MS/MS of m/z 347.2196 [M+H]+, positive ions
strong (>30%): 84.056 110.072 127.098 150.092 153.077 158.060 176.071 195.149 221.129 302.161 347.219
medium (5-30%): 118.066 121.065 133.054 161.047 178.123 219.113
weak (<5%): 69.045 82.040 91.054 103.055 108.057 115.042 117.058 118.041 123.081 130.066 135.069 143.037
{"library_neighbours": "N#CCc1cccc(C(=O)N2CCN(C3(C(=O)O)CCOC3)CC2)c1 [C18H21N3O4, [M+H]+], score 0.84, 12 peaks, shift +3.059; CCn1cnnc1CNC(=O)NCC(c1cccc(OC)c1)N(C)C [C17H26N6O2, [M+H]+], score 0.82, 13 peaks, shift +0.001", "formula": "C17H26N6O2", "fragments": "302.161 C15H20N5O2+; 221.129 C12H17N2O2+; 153.077 C6H9N4O+; 110.072 C5H8N3+; 84.056 C3H6N3+", "rdbe": "8", "groups": "methoxy; tertiary amine; urea; benzene ring", "smiles": "COc1cccc(C(CNC(=O)NC(C)c2nncn2C)N(C)C)c1", "instrument": "Bruker timsTOF Pro 2", "collision_energy": "stepped 20/40/60 eV", "ccs": "180.1"}
